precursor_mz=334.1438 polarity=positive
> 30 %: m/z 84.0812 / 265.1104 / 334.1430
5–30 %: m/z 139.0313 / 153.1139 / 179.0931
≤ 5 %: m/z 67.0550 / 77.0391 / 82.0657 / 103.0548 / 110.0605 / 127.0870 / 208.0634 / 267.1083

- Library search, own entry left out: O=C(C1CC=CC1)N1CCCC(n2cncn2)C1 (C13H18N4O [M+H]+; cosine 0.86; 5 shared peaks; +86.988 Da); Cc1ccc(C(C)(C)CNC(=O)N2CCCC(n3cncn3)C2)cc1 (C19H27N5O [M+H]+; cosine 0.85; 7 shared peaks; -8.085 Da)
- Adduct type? [M+H]+
- Give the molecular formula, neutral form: C16H20ClN5O
- Note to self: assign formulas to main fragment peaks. 265.1104 C14H18ClN2O+, 179.0931 C8H11N4O+, 153.1139 C7H13N4+, 139.0313 C8H8Cl+, 127.0870 C6H11N2O+, 84.0812 C5H10N+
- What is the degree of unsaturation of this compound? 9
- Structural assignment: Cc1ccc(Cl)cc1CNC(=O)N1CCCC(n2cncn2)C1
- MS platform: Bruker timsTOF Pro 2
- Which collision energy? stepped 20/40/60 eV
- CCS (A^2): 168.8
